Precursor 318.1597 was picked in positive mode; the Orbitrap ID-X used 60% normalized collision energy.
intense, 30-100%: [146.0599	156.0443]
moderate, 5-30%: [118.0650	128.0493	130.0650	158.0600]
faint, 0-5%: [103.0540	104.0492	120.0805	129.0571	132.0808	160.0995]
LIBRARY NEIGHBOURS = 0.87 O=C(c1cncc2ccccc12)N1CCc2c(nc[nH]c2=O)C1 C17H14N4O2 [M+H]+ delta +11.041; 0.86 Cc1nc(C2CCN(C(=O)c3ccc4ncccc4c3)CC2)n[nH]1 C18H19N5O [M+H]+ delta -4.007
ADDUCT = [M+H]+
FORMULA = C20H19N3O
SMILES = O=C(c1cncc2ccccc12)N1CCN(c2ccccc2)CC1
NAME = (isoquinolin-4-yl)(4-phenylpiperazin-1-yl)methanone
